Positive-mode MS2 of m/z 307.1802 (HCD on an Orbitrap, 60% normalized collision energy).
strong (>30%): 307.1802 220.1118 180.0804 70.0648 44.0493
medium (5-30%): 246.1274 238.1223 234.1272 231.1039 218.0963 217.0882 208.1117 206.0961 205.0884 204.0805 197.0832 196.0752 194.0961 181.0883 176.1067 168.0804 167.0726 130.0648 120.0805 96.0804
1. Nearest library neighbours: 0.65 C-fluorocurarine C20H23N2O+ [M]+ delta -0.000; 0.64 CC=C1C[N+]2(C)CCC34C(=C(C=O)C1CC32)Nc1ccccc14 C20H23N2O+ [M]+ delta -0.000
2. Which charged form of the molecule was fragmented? [M+H]+
3. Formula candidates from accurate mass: C10H20F2N8O (+0.4 ppm), C12H23F5N2O (-0.4 ppm), C20H22N2O (-0.9 ppm), C15H22F4N2 (+3.3 ppm); 9 CHNOPSFCl formulas within 5 ppm
4. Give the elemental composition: C20H22N2O
5. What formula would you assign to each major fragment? 238.1223 C16H16NO+, 220.1118 C16H14N+, 181.0883 C13H11N+, 180.0804 C13H10N+, 44.0493 C2H6N+
6. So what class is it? Organoheterocyclic compounds > Indoles and derivatives > Indoles
7. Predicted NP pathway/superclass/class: Alkaloids / Tryptophan alkaloids / Corynanthe type
8. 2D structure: C=CC12CN(C)C3CC14C(=Nc1ccccc14)C1CC2C3CO1
9. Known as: Koumine
